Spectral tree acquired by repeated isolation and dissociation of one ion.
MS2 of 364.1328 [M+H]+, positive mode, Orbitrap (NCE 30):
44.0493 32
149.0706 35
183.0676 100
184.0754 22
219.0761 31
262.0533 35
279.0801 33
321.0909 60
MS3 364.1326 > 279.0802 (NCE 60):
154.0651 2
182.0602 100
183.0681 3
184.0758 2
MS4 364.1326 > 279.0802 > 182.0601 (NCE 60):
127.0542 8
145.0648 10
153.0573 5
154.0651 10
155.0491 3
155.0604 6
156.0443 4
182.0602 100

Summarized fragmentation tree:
C17H22N3O4S+ -(C4H7NO)-> C13H15N2O3S+ -(CH7NO2S)-> C12H8NO+
formula: C17H21N3O4S
smiles: CC(N)CC(=O)NCc1cccnc1Oc1cccc(S(C)(=O)=O)c1
